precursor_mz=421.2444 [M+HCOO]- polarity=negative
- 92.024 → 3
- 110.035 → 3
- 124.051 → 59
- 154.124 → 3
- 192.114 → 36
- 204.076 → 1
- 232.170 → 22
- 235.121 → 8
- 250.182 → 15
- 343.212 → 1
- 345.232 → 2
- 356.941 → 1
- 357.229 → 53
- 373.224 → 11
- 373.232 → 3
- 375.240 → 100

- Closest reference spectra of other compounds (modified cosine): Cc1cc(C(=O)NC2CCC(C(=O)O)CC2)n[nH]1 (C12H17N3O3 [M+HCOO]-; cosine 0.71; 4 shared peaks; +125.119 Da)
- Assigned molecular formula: C20H32N4O3
- Identify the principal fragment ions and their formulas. 375.240 C20H31N4O3-, 357.229 C20H29N4O2-, 232.170 C15H22NO-, 192.114 C10H14N3O-, 124.051 C5H6N3O-
- Contained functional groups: amide, alcohol, methoxy, piperidine, pyrimidine
- Elucidated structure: COc1ccnc(N2CCC(C(=O)NCC3(CCO)CCCCC3)CC2)n1
- What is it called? N-{[1-(2-hydroxyethyl)cyclohexyl]methyl}-1-(4-methoxypyrimidin-2-yl)piperidine-4-carboxamide
- MS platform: Bruker timsTOF Pro 2
- Which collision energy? 40 eV
- Collision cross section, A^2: 210.6
